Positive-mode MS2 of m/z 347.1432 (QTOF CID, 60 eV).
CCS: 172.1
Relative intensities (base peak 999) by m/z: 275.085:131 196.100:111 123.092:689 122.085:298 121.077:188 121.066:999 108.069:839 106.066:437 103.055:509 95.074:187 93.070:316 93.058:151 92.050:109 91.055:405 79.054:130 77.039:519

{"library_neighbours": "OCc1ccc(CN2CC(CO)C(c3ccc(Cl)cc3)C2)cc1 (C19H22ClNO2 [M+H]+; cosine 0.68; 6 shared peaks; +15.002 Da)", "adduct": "[M+H]+", "candidate_formulas": "C18H22N2O3S (+2.3 ppm), C10H27ClN6OS2 (-4.9 ppm), C12H23N6O2PS (+5.3 ppm), C20H20F2O3 (-6.1 ppm); 78 CHNOPSFCl formulas within 10 ppm", "formula": "C18H22N2O3S", "fragments": "123.092 C7H11N2+; 122.085 C7H10N2+; 121.077 C7H9N2+; 106.066 C7H8N+; 103.055 C8H7+; 93.058 C6H7N+; 91.055 C7H7+; 77.039 C6H5+", "diagnostic_ions": "91.055 = benzyl/tropylium; 77.039 = phenyl", "smiles": "CC(=O)N(C)c1cccc(NC(C)c2ccc(S(C)(=O)=O)cc2)c1"}
